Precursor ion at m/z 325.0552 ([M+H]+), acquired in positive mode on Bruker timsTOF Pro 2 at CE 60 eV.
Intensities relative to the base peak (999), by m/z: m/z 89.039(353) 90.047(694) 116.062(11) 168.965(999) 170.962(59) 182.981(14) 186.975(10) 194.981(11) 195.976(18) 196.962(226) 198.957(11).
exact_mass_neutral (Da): 324.0473. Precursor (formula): C14H18BrN2O2+. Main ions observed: 196.962 C8H6BrO+; 168.965 C7H6Br+; 90.047 C7H6+; 89.039 C7H5+. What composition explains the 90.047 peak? C7H6+. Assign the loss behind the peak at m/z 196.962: C6H12N2O. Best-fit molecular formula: C14H17BrN2O2. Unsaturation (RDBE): 7. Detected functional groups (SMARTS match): amide; lactam; benzene ring; aryl bromide. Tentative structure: Cc1cc(Br)cc(C(=O)NC2CCC(=O)N(C)C2)c1.
